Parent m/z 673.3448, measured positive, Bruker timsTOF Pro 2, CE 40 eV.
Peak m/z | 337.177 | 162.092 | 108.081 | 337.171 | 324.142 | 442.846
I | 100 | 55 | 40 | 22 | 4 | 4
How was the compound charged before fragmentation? [2M+H]+
Chemical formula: C18H20N6O
Structural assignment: Cc1cc(C(=O)Nc2ccc(Cc3nnn[nH]3)cc2)c(C)n1C1CC1
